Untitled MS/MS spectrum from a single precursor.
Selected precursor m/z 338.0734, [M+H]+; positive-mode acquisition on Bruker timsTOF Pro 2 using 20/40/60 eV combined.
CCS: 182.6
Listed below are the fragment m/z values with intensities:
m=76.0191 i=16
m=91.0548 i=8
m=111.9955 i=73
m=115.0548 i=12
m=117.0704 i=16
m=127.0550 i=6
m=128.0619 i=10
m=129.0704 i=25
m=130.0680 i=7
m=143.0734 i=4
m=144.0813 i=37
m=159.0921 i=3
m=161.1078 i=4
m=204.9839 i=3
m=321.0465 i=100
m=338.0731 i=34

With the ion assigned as [M+H]+, the free molecule has mass 338.0734 - 1.0073 = 337.0661.
Taking C15H16ClN3O2S from the 96 candidates at 10 ppm (+2.8 ppm error, RDBE 9).
Consistent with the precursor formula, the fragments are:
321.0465 C15H14ClN2O2S+, loss of ammonia (H3N)
144.0813 C10H10N+, loss of C5H7ClN2O2S
129.0704 C10H9+, loss of C5H8ClN3O2S
117.0704 C9H9+, loss of C6H8ClN3O2S
115.0548 C9H7+, loss of C6H10ClN3O2S
111.9955 C5H3ClN+, loss of C10H14N2O2S
76.0191 C5H2N+, loss of C10H15ClN2O2S
Portions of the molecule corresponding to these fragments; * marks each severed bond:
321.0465 *C1CN(S(=O)(=O)c2cncc(Cl)c2)CC1c1ccccc1
144.0813 *C1CN(*)CC1c1ccccc1
111.9955 *c1cncc(Cl)c1
76.0191 *c1cncc(*)c1
Solution: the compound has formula C15H16ClN3O2S and SMILES NC1CN(S(=O)(=O)c2cncc(Cl)c2)CC1c1ccccc1.
